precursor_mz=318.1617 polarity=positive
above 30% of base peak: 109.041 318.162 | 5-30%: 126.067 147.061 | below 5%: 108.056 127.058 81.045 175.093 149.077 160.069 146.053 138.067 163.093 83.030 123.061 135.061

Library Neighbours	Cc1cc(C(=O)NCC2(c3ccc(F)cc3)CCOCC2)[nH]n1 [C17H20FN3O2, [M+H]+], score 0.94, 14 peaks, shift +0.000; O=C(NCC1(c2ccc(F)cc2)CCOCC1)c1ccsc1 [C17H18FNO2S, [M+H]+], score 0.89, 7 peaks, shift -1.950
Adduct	[M+H]+
Formula	C17H20FN3O2
Precursor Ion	C17H21FN3O2+
Name	N-{[4-(4-fluorophenyl)oxan-4-yl]methyl}-1-methyl-1H-imidazole-4-carboxamide
Smiles	Cn1cnc(C(=O)NCC2(c3ccc(F)cc3)CCOCC2)c1
Instrument	Bruker timsTOF Pro 2
Collision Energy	20/40/60 eV combined
Ccs	178.1
